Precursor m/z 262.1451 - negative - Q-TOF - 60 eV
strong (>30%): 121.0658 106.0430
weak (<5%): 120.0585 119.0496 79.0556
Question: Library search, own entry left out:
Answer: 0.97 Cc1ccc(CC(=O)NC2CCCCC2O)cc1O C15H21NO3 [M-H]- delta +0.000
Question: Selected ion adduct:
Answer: [M-H]-
Question: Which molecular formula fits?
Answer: C15H21NO3
Question: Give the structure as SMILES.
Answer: Cc1ccc(CC(=O)NC2CCC(O)CC2)cc1O
